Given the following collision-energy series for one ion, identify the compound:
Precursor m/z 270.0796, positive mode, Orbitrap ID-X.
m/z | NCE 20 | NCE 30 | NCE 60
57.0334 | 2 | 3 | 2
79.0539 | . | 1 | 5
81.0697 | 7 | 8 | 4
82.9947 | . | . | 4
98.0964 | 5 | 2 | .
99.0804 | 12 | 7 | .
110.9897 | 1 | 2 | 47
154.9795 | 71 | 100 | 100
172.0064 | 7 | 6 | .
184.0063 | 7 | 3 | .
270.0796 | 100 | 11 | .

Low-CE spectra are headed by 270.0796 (C12H16NO4S+); high-CE spectra are headed by 154.9795 (C6H3O3S+).
Which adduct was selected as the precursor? [M+H]+. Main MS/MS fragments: 154.9795 C6H3O3S+; 110.9897 C5H3OS+; 99.0804 C6H11O+. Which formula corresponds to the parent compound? C12H15NO4S. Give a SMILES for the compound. O=C(O)c1ccc(C(=O)NCC2CCCOC2)s1.
